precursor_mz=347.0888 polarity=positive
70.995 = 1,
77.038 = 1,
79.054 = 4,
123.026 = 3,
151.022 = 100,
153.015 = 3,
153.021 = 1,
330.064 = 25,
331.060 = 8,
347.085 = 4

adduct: [M+H]+
candidate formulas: C17H18N2O2S2 (+1.6 ppm), C14H14ClF3N4O (+2.0 ppm), C14H16F2N2O4S (+4.7 ppm); 109 CHNOPSFCl formulas within 10 ppm
formula: C17H18N2O2S2
precursor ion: C17H19N2O2S2+
fragments: 331.060 C16H15N2O2S2+; 330.064 C17H16NO2S2+; 151.022 C8H7OS+
neutral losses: H3N (ammonia) to 330.064
name: 2-{4H,5H,6H-cyclopenta[b]thiophene-2-amido}-4,5,6,7-tetrahydro-1-benzothiophene-3-carboxamide
smiles: NC(=O)c1c(NC(=O)c2cc3c(s2)CCC3)sc2c1CCCC2
instrument: Bruker timsTOF Pro 2
collision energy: 20/40/60 eV combined
ccs: 182.4
